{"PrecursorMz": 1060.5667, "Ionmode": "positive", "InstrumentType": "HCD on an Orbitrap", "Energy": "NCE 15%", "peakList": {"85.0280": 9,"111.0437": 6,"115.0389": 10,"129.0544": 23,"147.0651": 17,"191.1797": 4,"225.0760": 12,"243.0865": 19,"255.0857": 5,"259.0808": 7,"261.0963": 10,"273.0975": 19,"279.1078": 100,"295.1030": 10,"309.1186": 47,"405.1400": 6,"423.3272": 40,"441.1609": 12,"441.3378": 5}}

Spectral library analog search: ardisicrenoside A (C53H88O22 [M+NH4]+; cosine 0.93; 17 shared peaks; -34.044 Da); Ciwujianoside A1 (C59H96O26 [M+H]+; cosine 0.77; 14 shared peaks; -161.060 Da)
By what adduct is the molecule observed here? [M+NH4]+
Give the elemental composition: C52H82O21
Write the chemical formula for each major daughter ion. 441.1609 C17H29O13+, 309.1186 C12H21O9+, 147.0651 C6H11O4+, 129.0544 C6H9O3+, 115.0389 C5H7O3+
Which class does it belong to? Terpene glycosides
Biosynthetic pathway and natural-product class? Terpenoids / Triterpenoids
2D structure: C=C1CCC2(C(=O)OC3OC(CO)C(O)C(O)C3O)CCC3(C)C(=CCC4C5(C)CCC(OC6OC(CO)C(OC7OC(C)C(O)C(O)C7O)C(OC7OCC(O)C(O)C7O)C6O)C(C)(C)C5CCC43C)C2C1
Has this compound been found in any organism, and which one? Euptelea polyandra
